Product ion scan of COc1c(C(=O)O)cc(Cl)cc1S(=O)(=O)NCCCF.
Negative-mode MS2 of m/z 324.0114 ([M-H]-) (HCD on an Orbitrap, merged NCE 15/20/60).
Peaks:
# m/z|Abund
63.9621|8
64.9699|18
120.0125|2
126.9955|3
141.9827|6
174.9627|9
204.9733|4
227.9893|3
245.9999|8
280.0212|100
